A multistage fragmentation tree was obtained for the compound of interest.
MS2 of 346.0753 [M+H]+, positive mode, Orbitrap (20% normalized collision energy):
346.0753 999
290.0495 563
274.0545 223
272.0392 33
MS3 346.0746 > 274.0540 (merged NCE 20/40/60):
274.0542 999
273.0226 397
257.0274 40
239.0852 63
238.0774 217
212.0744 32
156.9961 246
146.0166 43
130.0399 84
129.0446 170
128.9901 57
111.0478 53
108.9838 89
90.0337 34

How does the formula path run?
C17H14ClFN3O2+ -(C3H4O2)-> C14H10ClFN3+
1. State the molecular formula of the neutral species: C17H13ClFN3O2
2. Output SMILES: c1(Nc2ccc(F)c(Cl)c2)nc(C(=O)OCC)nc2ccccc12
